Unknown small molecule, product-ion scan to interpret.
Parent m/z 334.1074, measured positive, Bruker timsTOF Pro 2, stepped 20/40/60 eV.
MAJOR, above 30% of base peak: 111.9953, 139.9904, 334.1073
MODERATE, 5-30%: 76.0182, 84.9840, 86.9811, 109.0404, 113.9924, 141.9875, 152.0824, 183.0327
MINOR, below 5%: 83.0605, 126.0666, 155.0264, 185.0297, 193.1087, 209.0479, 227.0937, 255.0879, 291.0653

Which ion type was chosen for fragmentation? [M+H]+
The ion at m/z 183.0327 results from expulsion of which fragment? C7H9N3O
Formula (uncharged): C15H16ClN5O2
Calc. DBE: 10
Functional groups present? amide, methoxy, aniline nitrogen, pyridine, piperazine, pyrimidine, aryl chloride
Identify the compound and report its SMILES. COc1ccnc(N2CCN(C(=O)c3ccncc3Cl)CC2)n1
